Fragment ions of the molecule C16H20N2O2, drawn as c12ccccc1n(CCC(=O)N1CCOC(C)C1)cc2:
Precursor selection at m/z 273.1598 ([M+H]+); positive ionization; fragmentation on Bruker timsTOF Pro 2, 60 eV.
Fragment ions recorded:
strong (>30%): 103.054 130.065
medium (5-30%): 70.029 77.039 128.050
weak (<5%): 84.081 102.047
Ion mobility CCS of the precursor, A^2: 165.5
